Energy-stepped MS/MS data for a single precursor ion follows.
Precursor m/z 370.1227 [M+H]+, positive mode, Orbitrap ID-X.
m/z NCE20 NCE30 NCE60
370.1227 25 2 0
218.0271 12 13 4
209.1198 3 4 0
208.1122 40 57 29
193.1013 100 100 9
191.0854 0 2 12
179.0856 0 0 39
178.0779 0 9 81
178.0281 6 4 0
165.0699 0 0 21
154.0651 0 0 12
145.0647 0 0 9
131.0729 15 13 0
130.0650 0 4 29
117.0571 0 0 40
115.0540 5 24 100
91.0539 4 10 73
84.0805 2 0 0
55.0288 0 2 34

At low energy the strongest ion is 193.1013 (C15H13+), but at high energy 115.0540 (C9H7+) outgrows it.
Fragments	208.1122 C15H14N+, 193.1013 C15H13+, 191.0854 C15H11+, 179.0856 C14H11+, 178.0779 C14H10+, 165.0699 C13H9+, 131.0729 C9H9N+, 130.0650 C9H8N+
Formula	C19H19N3O3S
Smiles	Cc1onc(N)c1S(=O)(=O)N1Cc2ccccc2C(c2ccccc2)C1
